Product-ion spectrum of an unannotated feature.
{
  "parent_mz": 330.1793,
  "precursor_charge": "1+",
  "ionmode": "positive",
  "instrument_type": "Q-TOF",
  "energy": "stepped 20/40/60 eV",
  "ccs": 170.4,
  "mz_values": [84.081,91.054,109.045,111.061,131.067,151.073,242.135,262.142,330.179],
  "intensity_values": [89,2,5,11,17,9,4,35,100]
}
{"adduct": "[M+H]+", "precursor_ion": "C16H23F3N3O+", "diagnostic_ions": "84.081 = tetrahydropyridinium (piperidine type)", "formula": "C16H22F3N3O", "rdbe": "6", "groups": "amide; piperidine; imidazole; trifluoromethyl", "smiles": "O=C(C1CCCCC1C(F)(F)F)N1CCCC(n2ccnc2)C1"}
